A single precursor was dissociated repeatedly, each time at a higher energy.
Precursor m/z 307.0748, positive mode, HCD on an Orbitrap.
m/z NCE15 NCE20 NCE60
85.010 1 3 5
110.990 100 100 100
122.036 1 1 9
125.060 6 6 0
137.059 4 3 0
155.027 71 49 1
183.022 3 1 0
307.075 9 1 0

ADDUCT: [M+H]+
FRAGMENTS: 155.027 C6H7N2OS+, 110.990 C5H3OS+
FORMULA: C14H14N2O4S
SMILES: COc1ccccc1OCC(=O)NNC(=O)c1cccs1
